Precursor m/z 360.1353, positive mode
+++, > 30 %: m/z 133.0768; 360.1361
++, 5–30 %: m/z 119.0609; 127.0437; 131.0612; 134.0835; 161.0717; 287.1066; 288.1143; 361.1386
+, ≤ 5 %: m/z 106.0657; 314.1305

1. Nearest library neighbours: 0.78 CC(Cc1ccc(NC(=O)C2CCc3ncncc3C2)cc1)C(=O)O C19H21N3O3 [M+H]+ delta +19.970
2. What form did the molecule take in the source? [M+H]+
3. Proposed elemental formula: C18H18FN3O4
4. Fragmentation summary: 288.1143 C15H15FN3O2+, 127.0437 C6H6FNO+, 119.0609 C7H7N2+
5. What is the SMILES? CC(Oc1ccc(NC(=O)C2CCc3ncncc3C2)cc1F)C(=O)O
6. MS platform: Bruker timsTOF Pro 2
7. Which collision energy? stepped 20/40/60 eV
8. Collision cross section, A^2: 193.5
